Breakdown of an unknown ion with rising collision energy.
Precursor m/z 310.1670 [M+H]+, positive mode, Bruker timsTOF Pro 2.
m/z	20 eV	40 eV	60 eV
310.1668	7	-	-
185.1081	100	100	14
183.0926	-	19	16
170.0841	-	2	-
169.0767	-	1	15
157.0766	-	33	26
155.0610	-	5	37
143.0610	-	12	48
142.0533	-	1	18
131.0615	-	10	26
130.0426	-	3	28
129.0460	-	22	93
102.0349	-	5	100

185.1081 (C12H13N2+) rules the low-energy spectrum, and 102.0349 (C7H4N+) rules the high-energy one.
{"fragments": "185.1081 C12H13N2+; 183.0926 C12H11N2+; 169.0767 C11H9N2+; 157.0766 C10H9N2+; 155.0610 C10H7N2+; 143.0610 C9H7N2+; 142.0533 C9H6N2+; 131.0615 C8H7N2+", "formula": "C17H19N5O", "smiles": "CNC(=O)c1ccn(C2CCCN(c3ccc(C#N)cc3)C2)n1"}
